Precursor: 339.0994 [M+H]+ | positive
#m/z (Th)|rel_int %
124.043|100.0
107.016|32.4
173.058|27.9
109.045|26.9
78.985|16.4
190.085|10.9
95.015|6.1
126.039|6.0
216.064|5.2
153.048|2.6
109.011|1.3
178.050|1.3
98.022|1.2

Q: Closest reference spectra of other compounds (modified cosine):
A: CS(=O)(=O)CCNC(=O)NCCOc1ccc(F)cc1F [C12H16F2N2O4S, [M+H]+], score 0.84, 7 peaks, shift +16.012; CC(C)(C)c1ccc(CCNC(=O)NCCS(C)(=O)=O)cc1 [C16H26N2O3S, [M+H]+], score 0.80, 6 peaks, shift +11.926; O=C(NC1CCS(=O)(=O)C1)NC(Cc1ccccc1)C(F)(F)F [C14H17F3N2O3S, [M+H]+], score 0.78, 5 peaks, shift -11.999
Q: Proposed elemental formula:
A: C13H17F3N2O3S
Q: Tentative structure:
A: FC(F)(F)C(Cc1ccccc1)NC(=O)NCCS(C)(=O)=O
Q: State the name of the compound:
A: 3-(2-methanesulfonylethyl)-1-(1,1,1-trifluoro-3-phenylpropan-2-yl)urea
Q: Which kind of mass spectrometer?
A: Bruker timsTOF Pro 2
Q: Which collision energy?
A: 40 eV
Q: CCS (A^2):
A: 164.6
